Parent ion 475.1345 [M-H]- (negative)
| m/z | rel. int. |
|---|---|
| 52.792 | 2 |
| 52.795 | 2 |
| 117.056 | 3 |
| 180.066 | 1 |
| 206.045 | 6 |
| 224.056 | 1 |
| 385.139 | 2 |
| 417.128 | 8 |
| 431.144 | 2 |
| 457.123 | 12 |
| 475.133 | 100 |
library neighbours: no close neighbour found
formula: C22H24N2O10
precursor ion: C22H23N2O10-
fragments: 457.123 C22H21N2O9-; 417.128 C20H21N2O8-; 206.045 C10H8NO4-
class: Organic acids and derivatives > Carboxylic acids and derivatives > Tetracarboxylic acids and derivatives
groups: carboxylic acid; aniline nitrogen; benzene ring
smiles: O=C(O)CN(CC(=O)O)c1ccccc1OCCOc1ccccc1N(CC(=O)O)CC(=O)O
name: BAPTA
instrument: Orbitrap ID-X
collision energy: NCE 20%
